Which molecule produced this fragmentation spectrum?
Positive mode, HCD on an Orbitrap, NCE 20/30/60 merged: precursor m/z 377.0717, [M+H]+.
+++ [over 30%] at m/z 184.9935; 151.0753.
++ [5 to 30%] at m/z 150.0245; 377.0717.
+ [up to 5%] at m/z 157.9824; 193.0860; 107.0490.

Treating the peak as [M+H]+ leaves a neutral of 377.0717 - 1.0073 = 376.0644 Da.
The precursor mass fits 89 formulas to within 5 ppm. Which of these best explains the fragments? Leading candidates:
C17H17N2O4PS -0.6 ppm, 100%
C16H13FN4O4S +0.7 ppm, 100%
C11H16F3N2O7P -0.8 ppm, 100%
C18H17ClN2O3S -1.1 ppm, 100%
C13H18Cl2N6OS +1.2 ppm, 100%
Both C18H17ClN2O3S and C17H17N2O4PS annotate the same product ions, yet the formula is C18H17ClN2O3S (-1.1 ppm, RDBE 11).
Assign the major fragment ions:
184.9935 C7H6ClN2S+, loss of C11H12O3
151.0753 C9H11O2+, loss of C9H7ClN2OS
150.0245 C7H6N2S+, loss of C11H12ClO3
Substructure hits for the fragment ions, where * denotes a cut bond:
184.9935 *Nc1nc2ccc(Cl)cc2s1
151.0753 *Cc1ccc(OC)c(OC)c1
150.0245 *Nc1nc2ccc(*)cc2s1
The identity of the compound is COc1ccc(CCC(=O)Nc2nc3ccc(Cl)cc3s2)cc1OC, formula C18H17ClN2O3S.
Class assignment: Methoxybenzenes
